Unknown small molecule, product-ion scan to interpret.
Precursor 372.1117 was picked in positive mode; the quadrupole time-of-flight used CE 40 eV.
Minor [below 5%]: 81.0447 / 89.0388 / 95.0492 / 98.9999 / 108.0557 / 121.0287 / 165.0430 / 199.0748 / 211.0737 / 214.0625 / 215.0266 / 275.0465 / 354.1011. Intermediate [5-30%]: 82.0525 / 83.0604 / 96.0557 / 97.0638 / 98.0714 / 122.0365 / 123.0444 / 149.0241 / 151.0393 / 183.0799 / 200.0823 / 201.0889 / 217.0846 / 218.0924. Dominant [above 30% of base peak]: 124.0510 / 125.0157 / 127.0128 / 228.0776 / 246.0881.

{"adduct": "[M+H]+", "formula": "C19H18ClN3O3", "smiles": "c1ccc(COc2ccc(C(=O)Nc3ccn(C)n3)cc2OC)c(Cl)c1"}
